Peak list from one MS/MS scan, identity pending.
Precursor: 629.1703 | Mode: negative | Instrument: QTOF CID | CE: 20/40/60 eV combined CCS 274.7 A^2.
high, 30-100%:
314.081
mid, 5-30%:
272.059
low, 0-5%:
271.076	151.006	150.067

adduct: [2M-H]-
formula: C15H14ClN5O
smiles: N#Cc1cc(Cl)ccc1N1CCC(c2cc(O)nc(N)n2)C1
